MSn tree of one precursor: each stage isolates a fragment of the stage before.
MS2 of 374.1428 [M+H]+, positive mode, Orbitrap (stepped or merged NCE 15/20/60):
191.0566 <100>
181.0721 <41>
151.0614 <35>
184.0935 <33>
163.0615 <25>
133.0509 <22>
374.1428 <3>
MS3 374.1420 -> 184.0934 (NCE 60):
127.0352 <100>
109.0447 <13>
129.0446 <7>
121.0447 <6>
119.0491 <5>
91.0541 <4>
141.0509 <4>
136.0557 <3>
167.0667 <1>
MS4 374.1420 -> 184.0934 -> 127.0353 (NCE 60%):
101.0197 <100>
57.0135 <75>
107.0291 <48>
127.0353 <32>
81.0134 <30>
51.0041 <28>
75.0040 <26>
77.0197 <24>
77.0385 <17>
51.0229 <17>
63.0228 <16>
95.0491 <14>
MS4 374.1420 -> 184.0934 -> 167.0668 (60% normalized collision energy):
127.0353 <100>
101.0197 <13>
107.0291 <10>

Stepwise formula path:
C18H18F2N5O2+ -(C8H6N4O2)-> C10H12F2N+ -(C3H7N)-> C7H5F2+
C18H18F2N5O2+ -(C8H6N4O2)-> C10H12F2N+ -(H3N)-> C10H9F2+
formula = C18H17F2N5O2
smiles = Cn1ncc2c(=O)n(CC(=O)N3CCC(c4c(F)cccc4F)C3)cnc21
